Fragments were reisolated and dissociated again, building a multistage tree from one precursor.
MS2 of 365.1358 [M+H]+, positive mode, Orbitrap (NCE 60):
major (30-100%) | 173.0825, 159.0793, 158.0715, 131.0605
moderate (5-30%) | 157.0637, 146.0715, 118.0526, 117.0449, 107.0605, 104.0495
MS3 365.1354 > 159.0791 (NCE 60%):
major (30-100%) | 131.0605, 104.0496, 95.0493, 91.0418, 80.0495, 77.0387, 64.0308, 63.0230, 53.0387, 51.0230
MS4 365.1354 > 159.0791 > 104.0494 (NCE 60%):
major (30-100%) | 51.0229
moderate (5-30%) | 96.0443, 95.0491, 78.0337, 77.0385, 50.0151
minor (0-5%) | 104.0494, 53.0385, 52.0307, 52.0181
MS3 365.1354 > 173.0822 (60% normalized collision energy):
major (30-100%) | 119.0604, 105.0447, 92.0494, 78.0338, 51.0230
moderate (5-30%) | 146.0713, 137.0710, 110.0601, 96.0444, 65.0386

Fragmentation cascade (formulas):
C18H17N6O3+ -(C9H8N3O3)-> C9H9N3+
C18H17N6O3+ -(C9H8N2O3)-> C9H9N4+
1. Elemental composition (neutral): C18H16N6O3
2. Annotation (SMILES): O=C(CCc1nc(-c2ccco2)no1)NCc1ccnc(-n2ccnc2)c1
